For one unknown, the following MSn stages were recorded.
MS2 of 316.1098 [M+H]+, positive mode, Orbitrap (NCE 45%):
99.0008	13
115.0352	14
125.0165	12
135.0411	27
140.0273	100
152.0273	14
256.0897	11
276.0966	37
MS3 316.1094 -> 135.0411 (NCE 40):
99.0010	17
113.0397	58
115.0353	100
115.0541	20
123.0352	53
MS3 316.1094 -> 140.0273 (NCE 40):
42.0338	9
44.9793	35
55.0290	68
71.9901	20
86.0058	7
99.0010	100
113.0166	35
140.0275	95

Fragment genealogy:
C14H17F3N3S+ -(C8H11N3S)-> C6H6F3+
C14H17F3N3S+ -(C9H11F3)-> C5H6N3S+
FORMULA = C14H16F3N3S
SMILES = Cc1nsc(N2CCC(C(F)(F)F)C3(CCC3)C2)c1C#N
